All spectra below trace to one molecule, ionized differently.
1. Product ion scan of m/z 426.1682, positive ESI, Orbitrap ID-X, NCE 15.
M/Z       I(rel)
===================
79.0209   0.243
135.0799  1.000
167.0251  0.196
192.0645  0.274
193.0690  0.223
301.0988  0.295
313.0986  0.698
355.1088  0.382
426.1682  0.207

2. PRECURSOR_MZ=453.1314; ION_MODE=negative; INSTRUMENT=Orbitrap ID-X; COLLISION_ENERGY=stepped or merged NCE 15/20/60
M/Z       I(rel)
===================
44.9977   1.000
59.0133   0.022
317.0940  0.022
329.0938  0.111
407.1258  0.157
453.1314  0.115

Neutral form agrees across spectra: 408.1344 from 426.1682 as [M+NH4]+, 408.1332 from 453.1314 as [M+HCOO]-.
Formula	C21H25ClO6
Fragments	from the [M+NH4]+ precursor, 355.1088 C21H20ClO3+; 313.0986 C19H18ClO2+; 301.0988 C18H18ClO2+; 167.0251 C9H8ClO+; 135.0799 C9H11O+
Class	Organooxygen compounds / Carbohydrates and carbohydrate conjugates
Name	Dapagliflozin
Smiles	CCOc1ccc(Cc2cc(C3OC(CO)C(O)C(O)C3O)ccc2Cl)cc1
